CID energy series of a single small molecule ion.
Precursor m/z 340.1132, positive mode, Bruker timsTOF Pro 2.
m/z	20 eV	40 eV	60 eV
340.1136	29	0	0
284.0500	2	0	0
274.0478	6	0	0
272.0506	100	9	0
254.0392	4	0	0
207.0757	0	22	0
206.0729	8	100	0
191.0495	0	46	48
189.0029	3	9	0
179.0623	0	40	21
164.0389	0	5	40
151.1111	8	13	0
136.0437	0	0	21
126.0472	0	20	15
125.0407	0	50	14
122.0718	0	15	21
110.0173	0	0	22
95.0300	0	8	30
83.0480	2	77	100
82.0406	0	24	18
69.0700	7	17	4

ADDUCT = [M+H]+
FRAGMENTS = 272.0506 C10H11FN3O3S+; 125.0407 C7H6FO+; 122.0718 C6H8N3+; 95.0300 C6H4F+; 69.0700 C5H9+
FORMULA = C15H18FN3O3S
SMILES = COc1cc(S(=O)(=O)Nc2ccnn2C(C)C2CC2)ccc1F
